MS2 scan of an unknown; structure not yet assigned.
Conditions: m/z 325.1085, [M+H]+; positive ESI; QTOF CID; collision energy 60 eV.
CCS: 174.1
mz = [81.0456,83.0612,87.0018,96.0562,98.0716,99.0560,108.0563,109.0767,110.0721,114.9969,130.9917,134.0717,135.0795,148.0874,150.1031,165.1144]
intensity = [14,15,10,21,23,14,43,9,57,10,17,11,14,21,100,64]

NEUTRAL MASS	324.1005
PRECURSOR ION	C12H17N6O3S+
FRAGMENTS	165.1144 C8H13N4+, 150.1031 C8H12N3+, 110.0721 C5H8N3+
FORMULA	C12H16N6O3S
RDBE	8
SMILES	Cn1nccc1N1CCCC(NS(=O)(=O)c2c[nH]cn2)C1=O
